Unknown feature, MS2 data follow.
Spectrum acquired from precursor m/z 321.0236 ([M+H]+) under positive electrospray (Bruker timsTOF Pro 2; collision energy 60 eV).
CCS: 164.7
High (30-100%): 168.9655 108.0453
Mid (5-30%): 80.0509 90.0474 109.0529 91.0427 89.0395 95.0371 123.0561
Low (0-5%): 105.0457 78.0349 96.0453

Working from [M+H]+: M = 321.0236 - 1.0073 = 320.0163 Da.
Elemental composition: C14H13BrN2O2, +0.9 ppm, RDBE 9.
Interpreting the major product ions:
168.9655 C7H6Br+, loss of C7H8N2O2
123.0561 C6H7N2O+, loss of C8H7BrO
109.0529 C6H7NO+, loss of C8H7BrNO
108.0453 C6H6NO+, loss of C8H8BrNO
95.0371 C5H5NO+, loss of C9H9BrNO
91.0427 C6H5N+, loss of C8H9BrNO2
90.0474 C7H6+, loss of C7H8BrN2O2
89.0395 C7H5+, loss of C7H9BrN2O2
80.0509 C5H6N+, loss of C9H8BrNO2
The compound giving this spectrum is 2-(4-bromophenyl)-N-[(6-hydroxypyridin-3-yl)methyl]acetamide, C14H13BrN2O2, SMILES c1(Br)ccc(CC(=O)NCc2ccc(O)nc2)cc1.
